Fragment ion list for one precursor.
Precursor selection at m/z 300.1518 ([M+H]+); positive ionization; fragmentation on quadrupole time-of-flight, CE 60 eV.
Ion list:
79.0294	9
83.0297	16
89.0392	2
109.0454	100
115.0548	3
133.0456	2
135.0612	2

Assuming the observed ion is [M+H]+, M is 300.1518 - 1.0073 = 299.1445 Da.
At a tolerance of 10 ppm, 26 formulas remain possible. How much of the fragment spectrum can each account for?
C14H19F2N3O2 0.0 ppm, 100%
C17H18FN3O +3.8 ppm, 100%
C10H15F2N9 +8.9 ppm, 100%
Fragment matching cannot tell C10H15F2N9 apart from C17H18FN3O; the correct formula is C17H18FN3O (+3.8 ppm, RDBE 10).
What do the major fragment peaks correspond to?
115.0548 C9H7+, loss of C8H12FN3O
109.0454 C7H6F+, loss of C10H13N3O; fluorobenzyl
79.0294 C4H3N2+, loss of C13H16FNO
Structural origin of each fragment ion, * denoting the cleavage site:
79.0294 *c1cnccn1
Answer: N-{[1-(4-fluorophenyl)cyclopentyl]methyl}pyrazine-2-carboxamide; C17H18FN3O; c1cnc(C(=O)NCC2(c3ccc(F)cc3)CCCC2)cn1
